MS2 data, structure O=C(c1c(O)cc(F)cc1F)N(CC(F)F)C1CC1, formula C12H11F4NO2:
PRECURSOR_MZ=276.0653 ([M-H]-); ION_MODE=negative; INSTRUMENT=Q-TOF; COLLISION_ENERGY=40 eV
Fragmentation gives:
big peaks [over 30%]	128.008; 129.015; 153.016; 154.013; 195.014
mid-size peaks [5 to 30%]	113.021; 167.020; 169.047; 175.007; 180.026; 196.021
